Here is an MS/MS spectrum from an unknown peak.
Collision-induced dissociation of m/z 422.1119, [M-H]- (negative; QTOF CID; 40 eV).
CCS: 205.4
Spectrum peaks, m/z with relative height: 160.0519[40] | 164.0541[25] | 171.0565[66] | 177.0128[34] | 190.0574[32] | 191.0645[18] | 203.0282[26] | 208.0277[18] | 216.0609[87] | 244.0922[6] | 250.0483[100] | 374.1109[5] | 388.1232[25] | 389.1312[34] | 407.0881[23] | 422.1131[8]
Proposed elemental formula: C21H21N5OS2. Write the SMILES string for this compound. CC1CCc2c(sc3nc(SC(C)c4nc5ccccc5c(=O)[nH]4)nc(N)c23)C1.
